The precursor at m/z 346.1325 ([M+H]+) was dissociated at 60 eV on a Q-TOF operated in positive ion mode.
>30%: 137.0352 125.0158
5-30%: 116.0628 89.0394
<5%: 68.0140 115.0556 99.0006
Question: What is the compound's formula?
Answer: C18H20ClN3O2
Question: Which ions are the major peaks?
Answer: 137.0352 C6H5N2O2+; 125.0158 C7H6Cl+; 116.0628 C9H8+
Question: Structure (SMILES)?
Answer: O=C(NC1CCCC(c2cccc(Cl)c2)C1)c1cc2n(n1)CCO2
